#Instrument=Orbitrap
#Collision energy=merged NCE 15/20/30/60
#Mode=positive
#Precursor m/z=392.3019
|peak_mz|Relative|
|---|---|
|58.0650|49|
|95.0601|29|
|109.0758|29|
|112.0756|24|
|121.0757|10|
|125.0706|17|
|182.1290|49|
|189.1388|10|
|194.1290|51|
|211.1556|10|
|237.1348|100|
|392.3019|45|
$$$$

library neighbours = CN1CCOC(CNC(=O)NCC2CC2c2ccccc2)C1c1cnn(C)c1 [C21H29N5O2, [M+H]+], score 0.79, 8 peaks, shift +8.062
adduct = [M+H]+
formula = C21H37N5O2
name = rac-3-(4,4-diethylcyclohexyl)-1-{[(2R,3R)-4-methyl-3-(1-methyl-1H-pyrazol-4-yl)morpholin-2-yl]methyl}urea
smiles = CCC1(CC)CCC(NC(=O)NCC2OCCN(C)C2c2cnn(C)c2)CC1
